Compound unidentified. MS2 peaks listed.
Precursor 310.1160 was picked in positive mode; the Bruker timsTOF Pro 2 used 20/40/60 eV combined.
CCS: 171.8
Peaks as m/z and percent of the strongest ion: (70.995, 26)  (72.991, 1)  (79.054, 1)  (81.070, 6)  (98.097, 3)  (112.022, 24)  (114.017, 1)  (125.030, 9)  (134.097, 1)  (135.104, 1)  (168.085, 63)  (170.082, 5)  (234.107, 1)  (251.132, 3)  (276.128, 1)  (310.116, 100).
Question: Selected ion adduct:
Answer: [M+H]+
Question: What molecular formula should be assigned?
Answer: C13H19N5S2
Question: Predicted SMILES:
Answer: CC(C)CCc1nc(CSc2nc(N)cc(N)n2)cs1
Question: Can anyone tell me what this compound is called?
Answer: 2-({[2-(3-methylbutyl)-1,3-thiazol-4-yl]methyl}sulfanyl)pyrimidine-4,6-diamine
